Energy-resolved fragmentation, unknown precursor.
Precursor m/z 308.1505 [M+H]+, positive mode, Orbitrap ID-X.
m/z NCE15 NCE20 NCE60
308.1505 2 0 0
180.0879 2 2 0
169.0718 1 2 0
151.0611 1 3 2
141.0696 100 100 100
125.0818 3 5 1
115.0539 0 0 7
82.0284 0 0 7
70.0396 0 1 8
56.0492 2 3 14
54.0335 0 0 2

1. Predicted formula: C17H17N5O
2. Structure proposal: O=C(NCc1cccc2ccccc12)N1CC(n2nccn2)C1
